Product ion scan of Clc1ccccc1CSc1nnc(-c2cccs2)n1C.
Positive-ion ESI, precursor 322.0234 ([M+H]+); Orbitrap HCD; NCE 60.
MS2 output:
Abundant, 30-100%	125.0149
Less abundant, 5-30%	124.0213 197.0076
Low abundance, 0-5%	89.0382 110.0056 195.9998
